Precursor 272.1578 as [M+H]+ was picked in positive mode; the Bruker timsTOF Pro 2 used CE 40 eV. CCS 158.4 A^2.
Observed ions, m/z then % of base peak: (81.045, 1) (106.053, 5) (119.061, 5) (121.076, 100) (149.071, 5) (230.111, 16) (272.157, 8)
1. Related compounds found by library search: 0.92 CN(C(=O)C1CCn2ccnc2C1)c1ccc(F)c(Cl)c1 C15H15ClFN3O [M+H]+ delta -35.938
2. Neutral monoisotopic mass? 271.1496
3. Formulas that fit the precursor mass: C10H20F3N3O2 (-0.9 ppm), C13H19F2N3O (+3.3 ppm), C16H18FN3 (+7.6 ppm); 13 CHNOPSFCl formulas within 10 ppm
4. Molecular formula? C13H19F2N3O
5. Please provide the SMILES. CC(C)N(CC(F)F)C(=O)C1CCn2ccnc2C1
